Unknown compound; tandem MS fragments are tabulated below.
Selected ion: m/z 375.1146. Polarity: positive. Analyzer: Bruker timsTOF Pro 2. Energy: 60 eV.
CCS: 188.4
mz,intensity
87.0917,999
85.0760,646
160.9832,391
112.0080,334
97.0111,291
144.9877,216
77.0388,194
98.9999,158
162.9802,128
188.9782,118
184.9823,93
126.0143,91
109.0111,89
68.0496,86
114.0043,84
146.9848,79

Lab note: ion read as [M+H]+, so M = 375.1146 - 1.0073 = 374.1073 Da.
139 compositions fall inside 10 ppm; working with C16H23ClN2O4S (+1.7 ppm; RDBE 6).
Here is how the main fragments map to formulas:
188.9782 C7H6ClO2S+, loss of C9H18N2O2
184.9823 C8H6ClOS+, loss of C8H18N2O3
160.9832 C6H6ClOS+, loss of C10H18N2O3
144.9877 C6H6ClS+, loss of C10H18N2O4
87.0917 C4H11N2+, loss of C12H13ClO4S
85.0760 C4H9N2+, loss of C12H15ClO4S
77.0388 C6H5+, loss of C10H19ClN2O4S; phenyl
68.0496 C4H6N+, loss of C12H18ClNO4S
Fragment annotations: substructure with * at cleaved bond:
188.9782 *c1cc(C)c(Cl)cc1S(*)(=O)=O
87.0917 *N1CCN(*)CC1
85.0760 *N1CCN(*)CC1
Match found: C16H23ClN2O4S / CCCOc1cc(C)c(Cl)cc1S(=O)(=O)N1CCN(C(C)=O)CC1
